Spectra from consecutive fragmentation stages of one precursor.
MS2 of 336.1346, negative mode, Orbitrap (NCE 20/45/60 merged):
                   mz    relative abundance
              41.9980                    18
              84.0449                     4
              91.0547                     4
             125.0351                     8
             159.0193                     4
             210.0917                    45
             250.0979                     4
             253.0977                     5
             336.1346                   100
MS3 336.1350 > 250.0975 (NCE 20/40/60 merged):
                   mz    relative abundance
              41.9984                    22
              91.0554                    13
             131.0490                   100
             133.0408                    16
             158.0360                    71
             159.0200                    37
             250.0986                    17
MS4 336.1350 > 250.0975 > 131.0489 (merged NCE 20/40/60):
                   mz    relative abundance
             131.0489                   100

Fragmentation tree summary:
C19H18N3O3- -(C4H6O2)-> C15H12N3O- -(C8H7O)-> C7H5N3-
Question: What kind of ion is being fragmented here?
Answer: [M-H]-
Question: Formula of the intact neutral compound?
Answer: C19H19N3O3
Question: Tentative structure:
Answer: Cc1ccccc1C(=O)Nc1ccc(C(=O)NNC(=O)C2CC2)cc1
